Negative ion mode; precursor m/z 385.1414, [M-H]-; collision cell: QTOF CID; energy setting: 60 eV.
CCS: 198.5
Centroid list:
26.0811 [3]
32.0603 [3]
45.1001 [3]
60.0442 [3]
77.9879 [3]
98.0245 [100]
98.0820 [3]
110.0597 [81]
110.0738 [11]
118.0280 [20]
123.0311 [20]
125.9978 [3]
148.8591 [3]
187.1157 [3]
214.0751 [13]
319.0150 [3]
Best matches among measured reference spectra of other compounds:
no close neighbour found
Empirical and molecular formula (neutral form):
C20H22N2O6
RDBE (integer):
11
Q: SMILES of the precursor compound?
C(NC(=O)C1CC(=O)N(Cc2ccc(OC)cc2)C1)c1cc(C(=O)O)c(C)o1
Compound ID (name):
5-[({1-[(4-methoxyphenyl)methyl]-5-oxopyrrolidin-3-yl}formamido)methyl]-2-methylfuran-3-carboxylic acid
